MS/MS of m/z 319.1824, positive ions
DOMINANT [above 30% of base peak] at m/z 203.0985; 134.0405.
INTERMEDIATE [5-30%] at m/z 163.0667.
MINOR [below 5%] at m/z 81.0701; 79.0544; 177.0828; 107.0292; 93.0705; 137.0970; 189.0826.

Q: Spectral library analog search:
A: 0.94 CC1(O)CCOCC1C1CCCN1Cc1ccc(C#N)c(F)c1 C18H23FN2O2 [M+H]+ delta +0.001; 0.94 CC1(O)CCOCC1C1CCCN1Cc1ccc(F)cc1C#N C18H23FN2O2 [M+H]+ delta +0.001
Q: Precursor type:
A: [M+H]+
Q: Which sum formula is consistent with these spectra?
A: C18H23FN2O2
Q: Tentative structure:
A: CC1(O)CCOCC1C1CCCN1Cc1cc(C#N)ccc1F
Q: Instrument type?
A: Bruker timsTOF Pro 2
Q: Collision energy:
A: 40 eV
Q: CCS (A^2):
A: 173.9
